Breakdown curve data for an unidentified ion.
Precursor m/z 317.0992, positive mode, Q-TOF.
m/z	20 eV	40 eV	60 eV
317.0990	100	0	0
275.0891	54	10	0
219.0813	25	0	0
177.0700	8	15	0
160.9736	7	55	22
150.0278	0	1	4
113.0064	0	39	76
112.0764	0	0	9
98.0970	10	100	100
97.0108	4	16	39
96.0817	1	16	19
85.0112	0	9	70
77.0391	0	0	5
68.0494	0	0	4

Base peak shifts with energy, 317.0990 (C13H21N2O3S2+) first, then 98.0970 (C6H12N+) at the top of the ramp.
Q: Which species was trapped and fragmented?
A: [M+H]+
Q: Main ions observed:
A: 275.0891 C11H19N2O2S2+, 219.0813 C8H15N2O3S+, 177.0700 C6H13N2O2S+, 160.9736 C5H5O2S2+, 98.0970 C6H12N+, 97.0108 C5H5S+, 96.0817 C6H10N+, 85.0112 C4H5S+
Q: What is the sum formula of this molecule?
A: C13H20N2O3S2
Q: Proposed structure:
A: CC(=O)N1CCC(CNS(=O)(=O)c2ccc(C)s2)CC1
